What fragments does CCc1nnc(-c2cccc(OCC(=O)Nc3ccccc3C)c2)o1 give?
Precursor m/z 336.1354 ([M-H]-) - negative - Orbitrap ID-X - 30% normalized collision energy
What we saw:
tall, over 30%:
189.0659; 278.1287
medium, 5 to 30%:
107.0497
short, up to 5%:
118.0293; 336.1331
